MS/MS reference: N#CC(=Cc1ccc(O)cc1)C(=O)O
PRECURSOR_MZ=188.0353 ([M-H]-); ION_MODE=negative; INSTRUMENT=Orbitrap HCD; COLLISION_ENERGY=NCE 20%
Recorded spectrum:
peak_mz = [50.0032,93.0342,144.0452,188.0350]
height = [35,100,35,20]
ann = ["C3N-","C6H5O-","C9H6NO-","C10H6NO3-"]
